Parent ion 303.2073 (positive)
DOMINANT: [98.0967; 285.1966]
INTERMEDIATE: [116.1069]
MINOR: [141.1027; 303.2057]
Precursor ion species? [M+H]+
Q: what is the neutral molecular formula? C18H26N2O2
Molecular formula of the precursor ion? C18H27N2O2+
Determine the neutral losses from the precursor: H2O (water) to 285.1966
Unsaturation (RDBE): 7
What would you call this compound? 3-(2-cyclopropyl-2-hydroxyethyl)-3-methyl-1-[(1-phenylcyclobutyl)methyl]urea
Predicted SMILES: CN(CC(O)C1CC1)C(=O)NCC1(c2ccccc2)CCC1
Which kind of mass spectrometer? Bruker timsTOF Pro 2
Energy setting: 20 eV
Collision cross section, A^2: 173.4
